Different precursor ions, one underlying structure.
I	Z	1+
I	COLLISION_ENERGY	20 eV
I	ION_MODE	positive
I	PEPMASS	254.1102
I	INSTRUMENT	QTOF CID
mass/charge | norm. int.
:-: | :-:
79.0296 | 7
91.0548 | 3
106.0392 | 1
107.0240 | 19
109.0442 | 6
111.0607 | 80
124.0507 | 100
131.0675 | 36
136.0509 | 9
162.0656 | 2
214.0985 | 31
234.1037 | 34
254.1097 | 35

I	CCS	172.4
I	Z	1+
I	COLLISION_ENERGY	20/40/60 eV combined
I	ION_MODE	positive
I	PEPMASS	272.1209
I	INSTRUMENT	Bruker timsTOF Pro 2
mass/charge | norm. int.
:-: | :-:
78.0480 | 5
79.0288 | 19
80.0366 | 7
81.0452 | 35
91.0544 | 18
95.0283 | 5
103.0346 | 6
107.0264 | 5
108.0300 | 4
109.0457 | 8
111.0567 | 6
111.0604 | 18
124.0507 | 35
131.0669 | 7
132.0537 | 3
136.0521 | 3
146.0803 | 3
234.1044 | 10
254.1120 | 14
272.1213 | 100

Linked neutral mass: 271.1135 from 254.1102 as [M+H-H2O]+; 271.1136 from 272.1209 as [M+H]+
{"formula": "C12H15F2N3O2", "fragments": "from the [M+H]+ precursor, 254.1120 C12H14F2N3O+, 124.0507 C5H6N3O+, 111.0604 C7H8F+, 81.0452 C4H5N2+, 79.0288 C4H3N2+", "smiles": "c1cnc(C(=O)NCC2(O)CCC(F)(F)CC2)cn1", "name": "N-[(4,4-difluoro-1-hydroxycyclohexyl)methyl]pyrazine-2-carboxamide"}
